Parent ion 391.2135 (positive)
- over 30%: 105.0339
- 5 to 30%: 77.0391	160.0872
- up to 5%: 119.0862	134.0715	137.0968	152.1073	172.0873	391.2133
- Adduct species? [M+H]+
- Possible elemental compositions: C23H26N4O2 (+1.7 ppm), C10H28F2N10O2S (-6.0 ppm), C17H31ClN4O4 (+7.3 ppm); 77 CHNOPSFCl formulas within 10 ppm
- Determine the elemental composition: C23H26N4O2
- Exercise: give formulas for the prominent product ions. 172.0873 C10H10N3+, 160.0872 C9H10N3+, 105.0339 C7H5O+, 77.0391 C6H5+
- Fingerprint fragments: 105.0339 = benzoyl, 77.0391 = phenyl
- Write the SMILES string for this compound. Cc1ccc(C#N)c(NC2CCOC2C2CCN(C(=O)c3ccccc3)CC2)n1
- Instrument: Bruker timsTOF Pro 2
- Energy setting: 40 eV
- CCS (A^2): 193.2
